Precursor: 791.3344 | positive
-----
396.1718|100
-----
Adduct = [2M+H]+
Formula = C22H22FN3O3
Precursor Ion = C44H45F2N6O6+
Instrument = Bruker timsTOF Pro 2
Collision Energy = 20 eV
Ccs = 283.6
